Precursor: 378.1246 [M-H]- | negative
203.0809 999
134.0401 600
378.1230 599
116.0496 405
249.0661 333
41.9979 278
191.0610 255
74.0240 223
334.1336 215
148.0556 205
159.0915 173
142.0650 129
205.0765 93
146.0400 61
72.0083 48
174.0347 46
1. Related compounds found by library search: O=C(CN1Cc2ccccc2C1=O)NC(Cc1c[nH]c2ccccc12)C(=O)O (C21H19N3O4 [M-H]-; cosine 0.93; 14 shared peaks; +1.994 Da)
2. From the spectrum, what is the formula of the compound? C21H18FN3O3
3. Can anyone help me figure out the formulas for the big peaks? 203.0809 C11H11N2O2-; 134.0401 C8H5FN-; 116.0496 C8H6N-
4. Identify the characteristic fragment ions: 74.0240 = glycinate, 41.9979 = cyanate
5. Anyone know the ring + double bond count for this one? 14
6. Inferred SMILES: O=C(Cn1ccc2ccc(F)cc21)NC(Cc1c[nH]c2ccccc12)C(=O)O
7. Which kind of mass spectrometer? Orbitrap ID-X
8. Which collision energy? stepped or merged NCE 20/30/60
